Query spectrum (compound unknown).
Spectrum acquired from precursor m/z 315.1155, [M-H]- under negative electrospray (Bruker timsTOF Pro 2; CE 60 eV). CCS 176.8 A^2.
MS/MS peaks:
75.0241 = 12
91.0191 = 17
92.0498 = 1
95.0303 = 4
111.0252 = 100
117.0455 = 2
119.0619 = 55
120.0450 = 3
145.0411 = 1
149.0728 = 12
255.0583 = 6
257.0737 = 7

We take [M-H]-, so the intact neutral weighs 315.1155 + 1.0073 = 316.1228 Da.
10 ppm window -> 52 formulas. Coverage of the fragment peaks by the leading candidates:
C10H17FN8OS -0.7 ppm, 100%
C17H17FN2O3 +1.4 ppm, 100%
C12H18ClFN6O +4.1 ppm, 100%
C10H14F2N8O2 +6.3 ppm, 100%
On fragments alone C17H17FN2O3 and C10H14F2N8O2 are a draw. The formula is C17H17FN2O3 (+1.4 ppm, RDBE 10).
Top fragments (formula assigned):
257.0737 C14H10FN2O2-, loss of C3H6O
255.0583 C14H8FN2O2-, loss of C3H8O
119.0619 C7H7N2-, loss of C10H9FO3
111.0252 C6H4FO-, loss of C11H12N2O2
95.0303 C6H4F-, loss of C11H12N2O3
91.0191 C6H3O-, loss of C11H13FN2O2
75.0241 C6H3-, loss of C11H13FN2O3
For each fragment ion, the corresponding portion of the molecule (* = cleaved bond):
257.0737 *c1cc(NC(=O)c2cccc(F)c2OCC)cnc1*
255.0583 *c1cc(NC(=O)c2cccc(F)c2OCC)cnc1*
111.0252 *Oc1c(*)cccc1F
95.0303 *c1cccc(F)c1*
The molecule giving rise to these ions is CCOc1c(F)cccc1C(=O)Nc1cnc2c(c1)COCC2 (C17H17FN2O3).
